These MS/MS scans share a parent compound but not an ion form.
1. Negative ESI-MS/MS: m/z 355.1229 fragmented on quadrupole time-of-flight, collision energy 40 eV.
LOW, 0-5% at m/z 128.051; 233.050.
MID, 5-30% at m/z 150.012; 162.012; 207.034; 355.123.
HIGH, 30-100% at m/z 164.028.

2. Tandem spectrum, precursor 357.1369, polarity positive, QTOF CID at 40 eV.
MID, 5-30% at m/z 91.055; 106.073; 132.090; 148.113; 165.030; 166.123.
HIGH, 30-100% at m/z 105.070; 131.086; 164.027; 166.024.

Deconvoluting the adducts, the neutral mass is 356.1302 from 355.1229 as [M-H]-; 356.1296 from 357.1369 as [M+H]+.
- What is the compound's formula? C20H21ClN2O2
- Main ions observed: from the [M-H]- precursor, 233.050 C12H10ClN2O-, 207.034 C10H8ClN2O-, 164.028 C9H7ClN-, 162.012 C9H5ClN-, 150.012 C8H5ClN-
- Identified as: 2-(5-chloro-1H-indol-3-yl)-N-[1-hydroxy-3-(3-methylphenyl)propan-2-yl]acetamide
- Give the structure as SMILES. Cc1cccc(CC(CO)NC(=O)Cc2c[nH]c3ccc(Cl)cc23)c1
